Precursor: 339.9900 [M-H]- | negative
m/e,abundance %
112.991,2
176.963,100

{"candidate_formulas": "C13H9Cl2N3O4 (+0.8 ppm), C17H3ClF3N3 (+1.5 ppm), C13H4FN7S2 (+5.6 ppm), C10H8ClF3N3O3P (+8.5 ppm); 102 CHNOPSFCl formulas within 10 ppm", "formula": "C13H9Cl2N3O4", "fragments": "176.963 C5H3Cl2N2O-", "smiles": "O=C(Cn1ncc(Cl)c(Cl)c1=O)Nc1ccc2c(c1)OCO2", "instrument": "Bruker timsTOF Pro 2", "collision_energy": "20 eV", "ccs": "175.2"}
